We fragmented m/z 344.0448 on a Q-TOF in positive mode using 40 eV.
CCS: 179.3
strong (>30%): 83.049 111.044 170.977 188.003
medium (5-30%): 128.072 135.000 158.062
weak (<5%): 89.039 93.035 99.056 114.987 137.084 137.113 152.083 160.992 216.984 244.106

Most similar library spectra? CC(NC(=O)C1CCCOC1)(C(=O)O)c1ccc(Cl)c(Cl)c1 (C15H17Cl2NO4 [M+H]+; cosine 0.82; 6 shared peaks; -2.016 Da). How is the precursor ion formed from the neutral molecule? [M+H]+. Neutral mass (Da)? 343.0378. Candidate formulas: C15H15Cl2NO4 (-0.8 ppm), C9H17Cl2F2NO6 (-7.5 ppm), C8H9ClF3N7O3 (-9.4 ppm); 107 CHNOPSFCl formulas within 10 ppm. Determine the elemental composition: C15H15Cl2NO4. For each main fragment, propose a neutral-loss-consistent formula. 188.003 C8H8Cl2N+; 170.977 C8H5Cl2+; 83.049 C5H7O+. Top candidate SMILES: Clc1ccc(C(C)(NC(=O)C2C3COCC32)C(=O)O)cc1Cl.
